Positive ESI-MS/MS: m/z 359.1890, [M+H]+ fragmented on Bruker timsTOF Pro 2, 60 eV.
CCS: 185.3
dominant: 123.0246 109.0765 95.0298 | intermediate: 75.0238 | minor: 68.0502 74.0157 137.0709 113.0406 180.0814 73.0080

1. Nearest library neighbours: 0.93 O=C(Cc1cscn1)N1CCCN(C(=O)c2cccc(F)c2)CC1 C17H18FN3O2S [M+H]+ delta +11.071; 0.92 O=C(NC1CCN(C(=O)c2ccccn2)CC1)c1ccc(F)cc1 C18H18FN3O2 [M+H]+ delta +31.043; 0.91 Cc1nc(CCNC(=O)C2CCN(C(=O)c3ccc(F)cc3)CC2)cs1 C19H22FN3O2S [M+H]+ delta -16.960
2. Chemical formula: C19H23FN4O2
3. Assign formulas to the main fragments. 123.0246 C7H4FO+; 109.0765 C6H9N2+; 95.0298 C6H4F+; 68.0502 C4H6N+
4. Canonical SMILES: c1cc(F)ccc1C(=O)N1CCCN(C(=O)Cc2c(C)n[nH]c2C)CC1
